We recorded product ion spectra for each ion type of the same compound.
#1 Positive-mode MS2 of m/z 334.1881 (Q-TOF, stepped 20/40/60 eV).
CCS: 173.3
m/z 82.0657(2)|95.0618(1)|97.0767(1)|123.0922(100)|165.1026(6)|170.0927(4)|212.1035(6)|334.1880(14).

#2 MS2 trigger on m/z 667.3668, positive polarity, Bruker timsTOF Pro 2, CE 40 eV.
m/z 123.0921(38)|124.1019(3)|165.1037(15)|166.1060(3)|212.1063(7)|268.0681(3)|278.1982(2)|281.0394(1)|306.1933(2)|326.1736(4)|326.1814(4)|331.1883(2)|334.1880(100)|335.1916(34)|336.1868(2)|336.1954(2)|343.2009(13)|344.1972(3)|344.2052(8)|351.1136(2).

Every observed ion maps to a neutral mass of 333.1808 from 334.1881 as [M+H]+, 333.1798 from 667.3668 as [2M+H]+.
- Provide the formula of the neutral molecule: C16H23N5O3
- Main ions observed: from the [2M+H]+ precursor, 334.1880 C16H24N5O3+; 165.1037 C9H13N2O+; 123.0921 C7H11N2+
- Give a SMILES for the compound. Cc1noc(COC2CN(C(=O)CC(C)c3c(C)n[nH]c3C)C2)n1
- Which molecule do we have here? 3-(3,5-dimethyl-1H-pyrazol-4-yl)-1-{3-[(3-methyl-1,2,4-oxadiazol-5-yl)methoxy]azetidin-1-yl}butan-1-one
